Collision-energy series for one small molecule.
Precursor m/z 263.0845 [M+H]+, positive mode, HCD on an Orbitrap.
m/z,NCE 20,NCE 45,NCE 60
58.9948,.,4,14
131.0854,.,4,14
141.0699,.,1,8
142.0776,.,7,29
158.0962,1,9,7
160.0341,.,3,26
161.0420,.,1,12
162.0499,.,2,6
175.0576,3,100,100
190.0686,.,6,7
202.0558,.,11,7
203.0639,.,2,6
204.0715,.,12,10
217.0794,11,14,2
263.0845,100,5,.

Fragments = 217.0794 C12H13N2S+, 204.0715 C11H12N2S+, 202.0558 C11H10N2S+
Formula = C13H14N2O2S
Smiles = c1cc(-c2nc(N)sc2CC(=O)O)cc(C)c1C
